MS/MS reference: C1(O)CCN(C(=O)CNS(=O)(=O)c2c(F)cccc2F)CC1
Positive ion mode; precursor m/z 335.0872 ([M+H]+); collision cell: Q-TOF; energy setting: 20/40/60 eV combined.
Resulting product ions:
m/z	84.0810	101.0198	102.0918	113.0201	129.0149	141.0260	176.9821	203.0494	206.0088	263.0298	317.0770	335.0876
Relative	0.70	0.11	0.12	0.52	0.43	0.12	1.00	0.07	0.32	0.20	0.66	0.80
ann	C5H10N+	-	C5H12NO+	C6H3F2+	-	-	C6H3F2O2S+	-	C7H6F2NO2S+	C9H9F2N2O3S+	C13H15F2N2O3S+	C13H17F2N2O4S+
Collision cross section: 171.2
